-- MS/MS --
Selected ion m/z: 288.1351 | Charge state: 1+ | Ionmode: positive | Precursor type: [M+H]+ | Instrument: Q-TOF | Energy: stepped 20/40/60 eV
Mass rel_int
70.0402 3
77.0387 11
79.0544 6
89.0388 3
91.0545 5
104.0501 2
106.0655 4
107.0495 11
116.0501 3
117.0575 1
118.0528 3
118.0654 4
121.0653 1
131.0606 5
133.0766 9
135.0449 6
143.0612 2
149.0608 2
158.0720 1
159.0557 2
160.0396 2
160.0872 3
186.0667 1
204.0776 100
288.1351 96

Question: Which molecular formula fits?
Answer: C15H17N3O3
Question: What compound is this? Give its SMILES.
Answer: Cc1cc(C(=O)OCC2CCCO2)ccc1-n1cncn1
Question: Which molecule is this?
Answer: (oxolan-2-yl)methyl 3-methyl-4-(1H-1,2,4-triazol-1-yl)benzoate
